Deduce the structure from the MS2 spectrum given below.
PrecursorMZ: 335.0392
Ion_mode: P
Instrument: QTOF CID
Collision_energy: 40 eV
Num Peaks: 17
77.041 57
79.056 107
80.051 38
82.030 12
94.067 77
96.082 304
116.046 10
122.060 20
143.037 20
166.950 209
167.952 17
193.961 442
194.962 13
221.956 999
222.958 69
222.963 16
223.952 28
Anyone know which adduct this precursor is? [M+H]+. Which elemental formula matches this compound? C15H15BrN2O2. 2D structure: O=C(c1cc2c(Br)cccc2[nH]1)N1CC(O)C2(CC2)C1.
